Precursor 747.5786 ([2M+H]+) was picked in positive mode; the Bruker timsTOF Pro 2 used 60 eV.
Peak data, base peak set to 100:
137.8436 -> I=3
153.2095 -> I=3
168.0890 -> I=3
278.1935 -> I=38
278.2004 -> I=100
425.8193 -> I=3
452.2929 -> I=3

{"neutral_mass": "373.2842", "precursor_ion": "C42H71N10O2+", "formula": "C21H35N5O", "rdbe": "7", "groups": "amide, pyrrolidine", "smiles": "CCC1(C)CCN(c2nnc(C(=O)N3CCCC3)n2CC2CCC(C)C2)C1"}
